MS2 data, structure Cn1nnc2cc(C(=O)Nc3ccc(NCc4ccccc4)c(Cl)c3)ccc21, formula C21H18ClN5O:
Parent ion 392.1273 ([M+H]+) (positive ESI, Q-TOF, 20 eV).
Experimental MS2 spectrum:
- > 30 %: 392.128 [C21H19ClN5O+], 91.055 [C7H7+], 160.051 [C8H6N3O+]
- 5–30 %: 301.072 [C14H12ClN5O+]
- ≤ 5 %: 224.118, 314.080 [C15H13ClN5O+]
